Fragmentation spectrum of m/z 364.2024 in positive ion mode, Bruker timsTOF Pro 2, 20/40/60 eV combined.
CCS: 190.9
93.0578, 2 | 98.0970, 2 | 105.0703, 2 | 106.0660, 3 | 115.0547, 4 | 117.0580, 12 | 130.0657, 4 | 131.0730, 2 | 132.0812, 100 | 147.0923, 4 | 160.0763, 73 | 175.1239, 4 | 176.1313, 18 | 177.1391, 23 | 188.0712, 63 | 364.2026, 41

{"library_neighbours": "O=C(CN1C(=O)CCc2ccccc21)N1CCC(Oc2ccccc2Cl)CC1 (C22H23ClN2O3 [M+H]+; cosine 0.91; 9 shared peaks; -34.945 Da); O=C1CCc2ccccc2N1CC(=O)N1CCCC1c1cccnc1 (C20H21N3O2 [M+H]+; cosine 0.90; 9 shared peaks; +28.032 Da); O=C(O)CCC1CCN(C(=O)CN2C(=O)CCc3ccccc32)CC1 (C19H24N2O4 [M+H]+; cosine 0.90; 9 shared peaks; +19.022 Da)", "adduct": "[M+H]+", "neutral_mass": "363.1947", "candidate_formulas": "C13H27FN7O2P (+0.9 ppm), C22H25N3O2 (+1.2 ppm), C16H31Cl2N5 (-1.5 ppm), C17H31FNO4P (-6.5 ppm); 44 CHNOPSFCl formulas within 10 ppm", "formula": "C22H25N3O2", "fragments": "188.0712 C11H10NO2+; 177.1391 C11H17N2+; 176.1313 C11H16N2+; 160.0763 C10H10NO+; 147.0923 C9H11N2+; 132.0812 C9H10N+; 117.0580 C8H7N+; 115.0547 C9H7+", "smiles": "O=C1CCc2ccccc2N1CC(=O)N1CCCCCC1c1ccncc1", "name": "1-{2-oxo-2-[2-(pyridin-4-yl)azepan-1-yl]ethyl}-1,2,3,4-tetrahydroquinolin-2-one"}
